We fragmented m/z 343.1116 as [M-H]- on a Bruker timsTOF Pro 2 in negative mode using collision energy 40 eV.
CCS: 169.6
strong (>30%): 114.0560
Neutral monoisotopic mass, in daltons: 344.1184. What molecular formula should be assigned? C15H18F2N2O5. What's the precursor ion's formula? C15H17F2N2O5-. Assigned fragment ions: 114.0560 C5H8NO2-. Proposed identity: 1-({[3-(difluoromethoxy)-4-methoxyphenyl]methyl}carbamoyl)pyrrolidine-3-carboxylic acid. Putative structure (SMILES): COc1ccc(CNC(=O)N2CCC(C(=O)O)C2)cc1OC(F)F.
